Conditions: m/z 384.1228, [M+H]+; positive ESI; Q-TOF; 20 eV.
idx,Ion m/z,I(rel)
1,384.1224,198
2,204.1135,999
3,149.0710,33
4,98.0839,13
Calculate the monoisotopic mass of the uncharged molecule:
383.1149
Formula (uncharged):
C19H18ClN5O2
Structural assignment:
O=C(c1ccccn1)N1CCN(Cc2nnc(-c3ccccc3Cl)o2)CC1
